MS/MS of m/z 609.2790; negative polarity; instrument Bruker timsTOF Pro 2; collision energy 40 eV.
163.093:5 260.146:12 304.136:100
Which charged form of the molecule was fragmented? [2M-H]-. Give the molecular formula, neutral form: C17H20FNO3. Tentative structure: O=C(O)C1CCN(C(=O)C2(c3ccc(F)cc3)CCCC2)C1. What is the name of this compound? 1-[1-(4-fluorophenyl)cyclopentanecarbonyl]pyrrolidine-3-carboxylic acid.
